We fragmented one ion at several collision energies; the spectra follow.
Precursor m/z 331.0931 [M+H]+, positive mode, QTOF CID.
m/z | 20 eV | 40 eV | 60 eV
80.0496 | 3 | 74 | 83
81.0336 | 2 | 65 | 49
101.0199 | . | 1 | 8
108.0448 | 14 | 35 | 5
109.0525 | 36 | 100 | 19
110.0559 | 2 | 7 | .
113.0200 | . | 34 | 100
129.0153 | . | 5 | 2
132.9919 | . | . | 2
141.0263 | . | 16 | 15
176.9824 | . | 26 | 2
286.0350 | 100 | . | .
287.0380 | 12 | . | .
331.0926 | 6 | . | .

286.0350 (C12H10F2NO3S+) dominates at low energy and 113.0200 (C6H3F2+) at high energy.
formula	C14H16F2N2O3S
smiles	CN(C)C(CNS(=O)(=O)c1cc(F)ccc1F)c1ccco1
